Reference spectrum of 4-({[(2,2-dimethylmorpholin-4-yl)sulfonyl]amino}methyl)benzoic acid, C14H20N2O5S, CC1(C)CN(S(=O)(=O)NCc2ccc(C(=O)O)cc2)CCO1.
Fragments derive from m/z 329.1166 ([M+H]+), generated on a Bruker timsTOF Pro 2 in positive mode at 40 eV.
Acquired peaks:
SMALL PEAKS (≤ 5 %) at m/z 70.068 / 91.052 / 114.094 / 132.043 / 150.054.
MID-SIZE PEAKS (5–30 %) at m/z 77.038 / 98.096 / 115.098.
BIG PEAKS (> 30 %) at m/z 84.081 / 107.050 / 116.107 / 135.044.
